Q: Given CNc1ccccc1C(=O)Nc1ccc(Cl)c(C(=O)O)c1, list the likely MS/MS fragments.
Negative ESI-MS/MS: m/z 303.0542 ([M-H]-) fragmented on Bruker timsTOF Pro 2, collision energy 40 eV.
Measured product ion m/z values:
<mass>90.0348 116.0140 158.0480 173.0723 207.0565 208.0645 223.0884</mass>
<ab>6 6 7 11 5 5 100</ab>
<assignment>"C6H4N-" "C7H2NO-" "" "" "C13H7N2O-" "C13H8N2O-" "C14H11N2O-"</assignment>
